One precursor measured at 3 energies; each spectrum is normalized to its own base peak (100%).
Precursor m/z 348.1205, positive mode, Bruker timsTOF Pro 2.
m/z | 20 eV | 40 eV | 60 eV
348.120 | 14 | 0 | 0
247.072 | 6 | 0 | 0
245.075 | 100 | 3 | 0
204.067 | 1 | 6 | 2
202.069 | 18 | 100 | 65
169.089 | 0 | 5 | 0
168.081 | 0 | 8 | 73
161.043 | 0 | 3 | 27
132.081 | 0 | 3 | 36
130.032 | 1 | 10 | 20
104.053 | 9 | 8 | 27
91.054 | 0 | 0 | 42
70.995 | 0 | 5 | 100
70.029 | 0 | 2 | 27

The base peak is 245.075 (C13H13N2OS+) when the collision energy is low and 70.995 (C3H3S+) when it is high.
1. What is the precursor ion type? [M+H]+
2. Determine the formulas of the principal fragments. 245.075 C13H13N2OS+, 202.069 C12H12NS+, 130.032 C5H8NOS+, 104.053 C4H10NS+, 91.054 C7H7+, 70.995 C3H3S+, 70.029 C3H4NO+
3. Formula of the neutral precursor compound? C17H21N3OS2
4. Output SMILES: O=C(NCc1csc(CCc2ccccc2)n1)N1CCSCC1
